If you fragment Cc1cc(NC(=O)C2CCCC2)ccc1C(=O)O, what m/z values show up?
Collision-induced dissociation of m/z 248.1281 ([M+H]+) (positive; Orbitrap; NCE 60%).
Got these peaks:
(41.0385 13)
(69.0696 100)
(91.0539 5)
(93.0570 39)
(106.0649 3)
(108.0805 31)
